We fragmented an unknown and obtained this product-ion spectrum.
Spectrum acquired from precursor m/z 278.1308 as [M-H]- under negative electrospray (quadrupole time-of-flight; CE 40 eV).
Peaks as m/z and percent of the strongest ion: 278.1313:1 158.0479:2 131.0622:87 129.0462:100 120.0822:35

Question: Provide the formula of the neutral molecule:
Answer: C17H17N3O
Question: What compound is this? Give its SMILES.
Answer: Cc1ccc(C)c(NC(=O)Cc2c[nH]c3ncccc23)c1
